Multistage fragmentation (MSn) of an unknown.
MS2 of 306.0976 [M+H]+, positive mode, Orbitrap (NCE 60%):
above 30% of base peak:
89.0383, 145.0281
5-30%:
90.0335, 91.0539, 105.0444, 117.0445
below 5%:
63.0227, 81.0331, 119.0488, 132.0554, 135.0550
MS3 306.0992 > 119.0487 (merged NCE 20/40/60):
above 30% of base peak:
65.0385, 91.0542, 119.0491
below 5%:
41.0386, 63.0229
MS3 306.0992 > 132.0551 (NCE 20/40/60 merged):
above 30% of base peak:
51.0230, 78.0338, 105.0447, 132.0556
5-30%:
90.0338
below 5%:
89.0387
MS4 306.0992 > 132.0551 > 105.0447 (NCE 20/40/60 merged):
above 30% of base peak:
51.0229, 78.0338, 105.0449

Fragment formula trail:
C16H12N5O2+ -(C8H5N5O)-> C8H7O+
{"formula": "C16H11N5O2", "smiles": "O=C(Nc1cccc(-c2nn[nH]n2)c1)c1cc2ccccc2o1"}
